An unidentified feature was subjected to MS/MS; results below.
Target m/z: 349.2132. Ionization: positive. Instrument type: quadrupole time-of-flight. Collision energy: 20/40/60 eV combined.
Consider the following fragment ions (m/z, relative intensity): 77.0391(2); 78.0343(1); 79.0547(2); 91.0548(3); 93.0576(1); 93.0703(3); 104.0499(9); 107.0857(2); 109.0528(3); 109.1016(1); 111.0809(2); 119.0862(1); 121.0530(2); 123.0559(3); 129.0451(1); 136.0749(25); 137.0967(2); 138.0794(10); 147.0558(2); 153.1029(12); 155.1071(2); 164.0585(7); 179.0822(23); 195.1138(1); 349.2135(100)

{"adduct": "[M+H]+", "formula": "C19H28N2O4", "groups": "amide, methoxy, pyridine", "name": "2-{2,9-dioxaspiro[5.5]undecan-3-yl}-N-(2-ethyl-6-methoxypyridin-3-yl)acetamide", "smiles": "CCc1nc(OC)ccc1NC(=O)CC1CCC2(CCOCC2)CO1"}
